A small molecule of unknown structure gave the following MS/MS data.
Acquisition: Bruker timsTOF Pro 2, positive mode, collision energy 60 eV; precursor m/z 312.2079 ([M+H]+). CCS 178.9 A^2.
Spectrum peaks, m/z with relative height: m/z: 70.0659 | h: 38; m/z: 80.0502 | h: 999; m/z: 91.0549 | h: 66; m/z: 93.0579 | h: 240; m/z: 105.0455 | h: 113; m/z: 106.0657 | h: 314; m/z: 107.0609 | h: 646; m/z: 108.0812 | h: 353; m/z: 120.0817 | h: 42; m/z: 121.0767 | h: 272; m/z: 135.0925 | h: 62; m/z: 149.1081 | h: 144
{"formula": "C19H25N3O", "smiles": "C(=O)(NCCc1cccc(C)c1)N(C)C(CC)c1ccncc1", "name": "1-methyl-3-[2-(3-methylphenyl)ethyl]-1-[1-(pyridin-4-yl)propyl]urea"}
